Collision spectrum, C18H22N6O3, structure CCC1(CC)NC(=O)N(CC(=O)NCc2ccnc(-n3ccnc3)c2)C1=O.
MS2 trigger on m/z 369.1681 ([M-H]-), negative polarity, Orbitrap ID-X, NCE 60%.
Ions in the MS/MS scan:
Intense [above 30% of base peak]:
41.998 [CNO-]	125.035 [C5H5N2O2-]	144.056 [C8H6N3-]	155.082 [C7H11N2O2-]
Moderate [5-30%]:
67.030 [C3H3N2-]	111.019 [C4H3N2O2-]	126.043	139.051 [C6H7N2O2-]	158.072 [C9H8N3-]	230.104 [C11H12N5O-]	325.105 [C15H13N6O3-]
